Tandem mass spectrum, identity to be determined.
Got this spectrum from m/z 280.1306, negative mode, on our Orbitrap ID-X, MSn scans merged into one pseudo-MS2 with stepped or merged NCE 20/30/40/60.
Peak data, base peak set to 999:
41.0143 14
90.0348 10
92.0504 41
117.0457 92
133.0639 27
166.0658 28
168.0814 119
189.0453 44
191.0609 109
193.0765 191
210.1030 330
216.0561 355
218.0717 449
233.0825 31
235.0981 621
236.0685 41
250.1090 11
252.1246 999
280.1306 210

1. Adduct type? [M-H]-
2. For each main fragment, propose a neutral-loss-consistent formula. 252.1246 C14H14N5-; 235.0981 C14H11N4-; 117.0457 C7H5N2-
3. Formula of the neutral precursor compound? C14H15N7
4. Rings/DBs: 11
5. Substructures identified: aniline nitrogen; benzene ring
6. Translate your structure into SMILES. N=C(N)c1ccc(N=NNc2ccc(C(=N)N)cc2)cc1
7. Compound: Diminazene
